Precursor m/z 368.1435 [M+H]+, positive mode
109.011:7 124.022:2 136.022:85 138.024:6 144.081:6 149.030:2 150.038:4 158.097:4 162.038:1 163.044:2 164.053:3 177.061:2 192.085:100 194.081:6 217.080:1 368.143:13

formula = C20H21N3O2S
precursor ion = C20H22N3O2S+
fragments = 192.085 C11H14NS+, 158.097 C11H12N+, 150.038 C8H8NS+, 144.081 C10H10N+, 136.022 C7H6NS+, 109.011 C6H5S+
groups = methoxy; aniline nitrogen; thioether; benzene ring
smiles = COc1ccccc1-c1nnc(CN2c3ccccc3SC(C)C2C)o1
name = 4-{[5-(2-methoxyphenyl)-1,3,4-oxadiazol-2-yl]methyl}-2,3-dimethyl-3,4-dihydro-2H-1,4-benzothiazine
instrument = Bruker timsTOF Pro 2
collision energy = stepped 20/40/60 eV
ccs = 183.8
